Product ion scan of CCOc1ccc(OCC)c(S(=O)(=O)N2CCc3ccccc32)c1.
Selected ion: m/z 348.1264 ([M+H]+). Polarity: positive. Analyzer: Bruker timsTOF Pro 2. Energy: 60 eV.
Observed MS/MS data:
119.073 49 C8H9N+
118.066 100 C8H8N+
91.055 9 C7H7+
Ion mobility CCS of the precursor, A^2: 176.1
